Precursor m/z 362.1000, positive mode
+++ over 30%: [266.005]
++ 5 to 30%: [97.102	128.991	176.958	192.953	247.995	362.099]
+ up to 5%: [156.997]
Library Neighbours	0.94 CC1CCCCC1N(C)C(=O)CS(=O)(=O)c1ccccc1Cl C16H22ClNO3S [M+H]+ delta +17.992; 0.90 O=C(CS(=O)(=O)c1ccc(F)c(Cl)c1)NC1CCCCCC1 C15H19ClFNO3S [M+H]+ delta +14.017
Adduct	[M+H]+
Candidate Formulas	C14H12FN7O4 (-2.1 ppm), C16H21ClFNO3S (+3.5 ppm), C12H17FN5O5P (-6.7 ppm); 106 CHNOPSFCl formulas within 10 ppm
Formula	C16H21ClFNO3S
Fragments	266.005 C9H10ClFNO3S+, 247.995 C9H8ClFNO2S+, 192.953 C6H3ClFO2S+, 176.958 C6H3ClFOS+, 156.997 C6H5O3S+, 128.991 C6H3ClF+, 97.102 C7H13+
Groups	amide; sulfone; benzene ring; aryl fluoride; aryl chloride
Smiles	CC1CCCCC1N(C)C(=O)CS(=O)(=O)c1ccc(F)c(Cl)c1
Instrument	Bruker timsTOF Pro 2
Collision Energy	20/40/60 eV combined
Ccs	181.4
